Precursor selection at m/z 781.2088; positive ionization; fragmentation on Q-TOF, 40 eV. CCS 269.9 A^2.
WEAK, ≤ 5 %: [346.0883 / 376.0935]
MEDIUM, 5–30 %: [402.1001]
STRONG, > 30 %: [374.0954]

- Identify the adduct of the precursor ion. [2M+Na]+
- Neutral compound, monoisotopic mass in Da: 379.1103
- What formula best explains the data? C19H17N5O2S
